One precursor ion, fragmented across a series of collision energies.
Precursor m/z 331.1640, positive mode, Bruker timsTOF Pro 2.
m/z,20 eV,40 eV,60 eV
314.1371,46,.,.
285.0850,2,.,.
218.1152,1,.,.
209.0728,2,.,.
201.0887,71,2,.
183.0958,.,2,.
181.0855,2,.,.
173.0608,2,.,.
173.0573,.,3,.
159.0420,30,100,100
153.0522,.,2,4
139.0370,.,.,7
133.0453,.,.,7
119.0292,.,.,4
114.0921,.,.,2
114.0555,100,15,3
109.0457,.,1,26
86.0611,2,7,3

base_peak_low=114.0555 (C5H8NO2+); base_peak_high=159.0420 (C8H6F3+)
Adduct: [M+H]+
Fragments: 314.1371 C16H19F3NO2+; 201.0887 C11H12F3+; 159.0420 C8H6F3+; 114.0555 C5H8NO2+
Formula: C16H21F3N2O2
Name: 2-methyl-N-{2-methyl-1-[3-(trifluoromethyl)phenyl]propyl}butanediamide
Smiles: CC(CC(N)=O)C(=O)NC(c1cccc(C(F)(F)F)c1)C(C)C
